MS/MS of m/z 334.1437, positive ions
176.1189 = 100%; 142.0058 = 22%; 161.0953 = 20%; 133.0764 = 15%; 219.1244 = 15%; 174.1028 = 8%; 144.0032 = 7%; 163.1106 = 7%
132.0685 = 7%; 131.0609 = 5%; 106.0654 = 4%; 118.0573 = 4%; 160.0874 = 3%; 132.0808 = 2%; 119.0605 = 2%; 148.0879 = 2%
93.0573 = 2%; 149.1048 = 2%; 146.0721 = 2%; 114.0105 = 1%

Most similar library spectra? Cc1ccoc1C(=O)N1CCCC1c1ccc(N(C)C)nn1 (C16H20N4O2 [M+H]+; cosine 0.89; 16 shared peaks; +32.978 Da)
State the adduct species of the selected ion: [M+H]+
Which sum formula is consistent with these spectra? C16H20ClN5O
Key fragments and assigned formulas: 219.1244 C11H15N4O+, 176.1189 C10H14N3+, 174.1028 C10H12N3+, 160.0874 C9H10N3+, 142.0058 C6H5ClNO+, 133.0764 C8H9N2+, 132.0685 C8H8N2+, 131.0609 C8H7N2+
Can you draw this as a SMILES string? CN(C)c1ccc(C2CCCN2C(=O)c2cc(Cl)cn2C)nn1
Which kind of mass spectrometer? Bruker timsTOF Pro 2
Collision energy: 40 eV
Collision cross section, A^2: 181.8
